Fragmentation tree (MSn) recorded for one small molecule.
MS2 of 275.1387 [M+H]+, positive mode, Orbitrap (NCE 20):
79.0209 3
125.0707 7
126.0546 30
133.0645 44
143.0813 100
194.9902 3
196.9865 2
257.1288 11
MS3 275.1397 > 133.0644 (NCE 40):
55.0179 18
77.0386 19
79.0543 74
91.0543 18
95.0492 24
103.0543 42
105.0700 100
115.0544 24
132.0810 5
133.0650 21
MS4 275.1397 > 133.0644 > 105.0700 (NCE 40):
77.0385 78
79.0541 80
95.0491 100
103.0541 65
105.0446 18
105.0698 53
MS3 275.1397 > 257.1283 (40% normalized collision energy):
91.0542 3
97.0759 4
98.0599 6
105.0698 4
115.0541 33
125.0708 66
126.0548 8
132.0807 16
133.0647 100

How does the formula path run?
C15H19N2O3+ -(C6H10N2O2)-> C9H9O+ -(CO)-> C8H9+
C15H19N2O3+ -(H2O)-> C15H17N2O2+
Q: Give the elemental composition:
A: C15H18N2O3
Q: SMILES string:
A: O=C1CC(C(=O)NC2c3ccccc3CC2O)CCN1
